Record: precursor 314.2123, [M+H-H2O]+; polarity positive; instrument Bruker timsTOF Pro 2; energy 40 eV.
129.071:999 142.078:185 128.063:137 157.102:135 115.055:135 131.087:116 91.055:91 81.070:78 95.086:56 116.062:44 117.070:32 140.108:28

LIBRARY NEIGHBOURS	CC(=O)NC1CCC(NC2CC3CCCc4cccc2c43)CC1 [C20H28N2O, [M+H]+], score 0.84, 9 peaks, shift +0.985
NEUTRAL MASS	331.2147
FORMULA	C20H29NO3
DIAGNOSTIC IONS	91.055 = benzyl/tropylium
GROUPS	amide, alcohol, benzene ring
SMILES	O=C(CC1(O)CCCCC1)NC(CC1CCOC1)c1ccccc1
